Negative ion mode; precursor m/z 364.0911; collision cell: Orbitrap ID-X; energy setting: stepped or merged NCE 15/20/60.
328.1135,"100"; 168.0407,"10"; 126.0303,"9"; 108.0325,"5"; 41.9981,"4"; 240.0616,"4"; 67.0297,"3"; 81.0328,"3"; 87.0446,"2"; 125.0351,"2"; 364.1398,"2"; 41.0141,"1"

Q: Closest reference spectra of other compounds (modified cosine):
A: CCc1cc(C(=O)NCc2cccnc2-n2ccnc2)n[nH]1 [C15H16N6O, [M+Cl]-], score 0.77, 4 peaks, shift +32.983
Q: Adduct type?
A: [M+Cl]-
Q: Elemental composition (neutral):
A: C13H19N3O7
Q: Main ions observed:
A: 328.1135 C13H18N3O7-, 240.0616 C9H10N3O5-, 168.0407 C6H6N3O3-, 126.0303 C4H4N3O2-, 41.9981 CNO-
Q: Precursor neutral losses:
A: ClH (hydrogen chloride) to 328.1135
Q: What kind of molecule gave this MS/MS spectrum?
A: Nucleosides, nucleotides, and analogues > Pyrimidine nucleosides
Q: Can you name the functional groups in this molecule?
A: ester, alcohol, pyrimidine
Q: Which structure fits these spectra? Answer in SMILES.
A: CC(C)C(=O)OCC1OC(n2ccc(NO)nc2=O)C(O)C1O
